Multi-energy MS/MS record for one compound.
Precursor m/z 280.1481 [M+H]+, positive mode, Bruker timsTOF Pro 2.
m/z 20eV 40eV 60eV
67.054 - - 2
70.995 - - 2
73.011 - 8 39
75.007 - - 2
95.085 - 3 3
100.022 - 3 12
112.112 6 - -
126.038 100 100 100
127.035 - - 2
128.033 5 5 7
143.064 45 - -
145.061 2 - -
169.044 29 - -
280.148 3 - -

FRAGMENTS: 169.044 C7H9N2OS+; 143.064 C6H11N2S+; 126.038 C6H8NS+; 100.022 C4H6NS+
FORMULA: C14H21N3OS
SMILES: Cc1csc(C(C)NC(=O)NCC2CC=CCC2)n1
NAME: 1-[(cyclohex-3-en-1-yl)methyl]-3-[1-(4-methyl-1,3-thiazol-2-yl)ethyl]urea
